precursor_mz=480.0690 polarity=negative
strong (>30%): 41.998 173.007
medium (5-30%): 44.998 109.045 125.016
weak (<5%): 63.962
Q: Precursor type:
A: [M+HCOO]-
Q: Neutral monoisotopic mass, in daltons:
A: 435.0707
Q: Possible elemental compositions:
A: C21H19ClFNO4S (+0.1 ppm), C11H19F6N3O4S2 (-3.0 ppm), C13H17F4N3O7S (-3.5 ppm), C14H21F3NO7PS (-4.7 ppm); 142 CHNOPSFCl formulas within 5 ppm
Q: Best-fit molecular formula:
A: C21H19ClFNO4S
Q: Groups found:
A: amide, sulfone, benzene ring, furan, aryl fluoride, aryl chloride
Q: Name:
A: 2-(4-chlorophenyl)-N-[2-(4-fluoro-3-methylbenzenesulfonyl)-2-(furan-2-yl)ethyl]acetamide
Q: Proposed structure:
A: Cc1cc(S(=O)(=O)C(CNC(=O)Cc2ccc(Cl)cc2)c2ccco2)ccc1F
Q: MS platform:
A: Orbitrap ID-X
Q: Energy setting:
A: 60% (normalized)
